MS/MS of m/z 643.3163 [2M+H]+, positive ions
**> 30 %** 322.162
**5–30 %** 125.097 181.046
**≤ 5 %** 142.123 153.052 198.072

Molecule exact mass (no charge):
321.1540
Formula:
C18H21F2NO2
Which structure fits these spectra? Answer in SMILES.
CC1(C)C(NC(=O)C2CC2c2cccc(F)c2F)C2CCOC21
Which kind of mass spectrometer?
Bruker timsTOF Pro 2
Energy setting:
stepped 20/40/60 eV
CCS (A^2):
251.8
